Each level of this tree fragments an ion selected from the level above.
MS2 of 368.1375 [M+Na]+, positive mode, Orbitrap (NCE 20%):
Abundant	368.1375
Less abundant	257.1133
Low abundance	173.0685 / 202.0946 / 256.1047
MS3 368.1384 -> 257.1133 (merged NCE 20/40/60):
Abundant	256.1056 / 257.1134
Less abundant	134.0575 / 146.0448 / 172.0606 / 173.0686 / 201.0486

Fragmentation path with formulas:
C18H20FN3NaO3+ -(C6H4FO)-> C12H16N3NaO2+
1. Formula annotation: C18H20FN3O3
2. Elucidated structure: n1c(C)ccc(=O)n1CC1CN(C(=O)C(C)Oc2ccccc2F)C1
